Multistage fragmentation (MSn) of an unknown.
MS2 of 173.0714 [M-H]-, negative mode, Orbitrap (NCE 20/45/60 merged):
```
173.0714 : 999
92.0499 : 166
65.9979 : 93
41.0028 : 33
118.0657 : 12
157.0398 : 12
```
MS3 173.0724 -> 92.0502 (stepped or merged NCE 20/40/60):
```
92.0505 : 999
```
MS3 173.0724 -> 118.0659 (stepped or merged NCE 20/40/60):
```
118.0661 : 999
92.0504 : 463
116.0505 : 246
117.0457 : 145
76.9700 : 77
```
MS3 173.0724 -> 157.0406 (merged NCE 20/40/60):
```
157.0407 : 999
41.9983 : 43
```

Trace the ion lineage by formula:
C10H9N2O- -(C4H3NO)-> C6H6N-
C10H9N2O- -(C2HNO)-> C8H8N-
C10H9N2O- -(CH4)-> C9H5N2O-
- Empirical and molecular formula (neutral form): C10H10N2O
- Based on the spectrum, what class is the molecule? Azolines / Pyrazolines
- Which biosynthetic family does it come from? Alkaloids / Anthranilic acid alkaloids / Quinazoline alkaloids
- Predicted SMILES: CC1=NN(c2ccccc2)C(=O)C1
- What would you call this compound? edaravone
